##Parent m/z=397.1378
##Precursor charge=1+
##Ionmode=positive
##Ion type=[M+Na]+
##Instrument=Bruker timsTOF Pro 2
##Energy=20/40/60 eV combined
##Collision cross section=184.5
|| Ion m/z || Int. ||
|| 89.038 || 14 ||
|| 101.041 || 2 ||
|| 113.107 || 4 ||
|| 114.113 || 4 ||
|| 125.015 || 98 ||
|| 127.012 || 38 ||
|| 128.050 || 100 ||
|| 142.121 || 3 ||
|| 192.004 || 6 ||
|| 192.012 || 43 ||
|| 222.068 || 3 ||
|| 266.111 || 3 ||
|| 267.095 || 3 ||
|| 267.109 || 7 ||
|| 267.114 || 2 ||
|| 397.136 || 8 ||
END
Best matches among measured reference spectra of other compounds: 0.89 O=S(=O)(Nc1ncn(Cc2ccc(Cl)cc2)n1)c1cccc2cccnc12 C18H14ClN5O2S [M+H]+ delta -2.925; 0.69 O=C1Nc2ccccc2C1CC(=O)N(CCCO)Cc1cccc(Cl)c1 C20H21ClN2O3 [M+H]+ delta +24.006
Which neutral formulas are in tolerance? C17H24F2N2O3S (+2.7 ppm), C13H23FN8S2 (+3.9 ppm), C15H21F3N6S (-3.9 ppm), C19H23ClN4O2 (-6.3 ppm), C22H24ClFO2 (+9.9 ppm); 103 CHNOPSFCl formulas within 10 ppm
What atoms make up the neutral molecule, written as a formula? C19H23ClN4O2
Parent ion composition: C19H23ClN4NaO2+
Which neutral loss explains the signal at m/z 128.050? C10H17ClN3NaO2
Which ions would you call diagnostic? 125.015 = chlorobenzyl
What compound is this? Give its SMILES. CC(c1nc(C2CC2)no1)N1CCN(C(=O)Cc2ccccc2Cl)CC1
